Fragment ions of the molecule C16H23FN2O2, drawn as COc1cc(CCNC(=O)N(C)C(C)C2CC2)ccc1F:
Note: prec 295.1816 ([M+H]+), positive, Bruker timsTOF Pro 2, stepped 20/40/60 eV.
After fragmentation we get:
69.071|9[C5H9+] 71.074|6[C4H9N+] 77.039|8 100.113|92[C6H14N+] 103.055|15 109.045|15[C7H6F+] 121.045|5[C8H6F+] 138.048|30[C8H7FO+] 153.072|98[C9H10FO+] 170.098|23[C9H13FNO+] 227.120|7[C11H16FN2O2+] 295.182|100[C16H24FN2O2+]
Ion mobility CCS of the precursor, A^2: 167.9
